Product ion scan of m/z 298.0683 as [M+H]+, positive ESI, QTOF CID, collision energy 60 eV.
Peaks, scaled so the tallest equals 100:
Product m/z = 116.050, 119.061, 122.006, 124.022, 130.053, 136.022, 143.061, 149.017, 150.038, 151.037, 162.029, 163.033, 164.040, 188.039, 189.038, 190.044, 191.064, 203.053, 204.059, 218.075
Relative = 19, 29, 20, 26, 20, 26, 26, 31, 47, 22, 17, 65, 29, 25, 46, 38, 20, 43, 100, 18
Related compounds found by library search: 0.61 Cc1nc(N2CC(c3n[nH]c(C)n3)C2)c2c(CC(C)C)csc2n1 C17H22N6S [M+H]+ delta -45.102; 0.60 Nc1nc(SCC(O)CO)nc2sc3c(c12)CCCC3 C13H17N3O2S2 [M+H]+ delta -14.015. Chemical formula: C12H15N3O2S2. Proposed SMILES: Cc1nc(N2CC(S(C)(=O)=O)C2)c2c(C)csc2n1.
